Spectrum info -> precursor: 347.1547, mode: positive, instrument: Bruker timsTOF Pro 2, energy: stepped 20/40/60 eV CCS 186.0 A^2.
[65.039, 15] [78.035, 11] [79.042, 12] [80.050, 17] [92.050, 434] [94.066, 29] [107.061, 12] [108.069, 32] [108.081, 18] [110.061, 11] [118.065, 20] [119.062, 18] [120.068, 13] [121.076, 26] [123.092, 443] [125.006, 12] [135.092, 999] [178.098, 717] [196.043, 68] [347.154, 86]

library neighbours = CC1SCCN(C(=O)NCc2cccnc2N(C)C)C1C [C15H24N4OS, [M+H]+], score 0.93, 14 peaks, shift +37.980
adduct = [M+H]+
formula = C17H22N4O2S
fragments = 178.098 C9H12N3O+, 135.092 C8H11N2+, 123.092 C7H11N2+
name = N-{[2-(dimethylamino)pyridin-3-yl]methyl}-2-(thiophen-3-yl)morpholine-4-carboxamide
smiles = CN(C)c1ncccc1CNC(=O)N1CCOC(c2ccsc2)C1
